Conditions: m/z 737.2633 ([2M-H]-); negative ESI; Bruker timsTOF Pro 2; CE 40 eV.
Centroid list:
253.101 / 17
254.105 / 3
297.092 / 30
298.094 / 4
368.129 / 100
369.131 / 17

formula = C16H23N3O5S
groups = carboxylic acid, sulfonamide, urea, benzene ring, piperazine
smiles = CCNC(=O)N1CCN(S(=O)(=O)c2cc(C(=O)O)cc(C)c2C)CC1
